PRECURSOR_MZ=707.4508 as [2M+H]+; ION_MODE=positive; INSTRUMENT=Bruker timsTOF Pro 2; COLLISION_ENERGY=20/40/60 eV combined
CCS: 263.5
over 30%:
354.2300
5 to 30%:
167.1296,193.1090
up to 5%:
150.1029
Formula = C20H27N5O
Fragments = 354.2300 C20H28N5O+, 193.1090 C9H13N4O+, 167.1296 C8H15N4+, 150.1029 C8H12N3+
Groups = urea; benzene ring
Smiles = O=C(NCc1nnc2n1CCCCC2)NCC1(c2ccccc2)CCC1
